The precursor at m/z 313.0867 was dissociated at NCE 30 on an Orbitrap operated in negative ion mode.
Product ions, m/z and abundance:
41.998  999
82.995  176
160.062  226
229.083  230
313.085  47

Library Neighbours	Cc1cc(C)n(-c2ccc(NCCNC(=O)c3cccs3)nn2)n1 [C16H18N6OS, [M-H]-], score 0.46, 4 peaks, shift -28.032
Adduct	[M-H]-
Formula	C14H14N6OS
Precursor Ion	C14H13N6OS-
Fragments	229.083 C10H9N6O-; 160.062 C7H6N5-; 82.995 C4H3S-; 41.998 CNO-
Diagnostic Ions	41.998 = cyanate
Smiles	O=C(NCCNc1ccc(-n2cccn2)nn1)c1cccs1
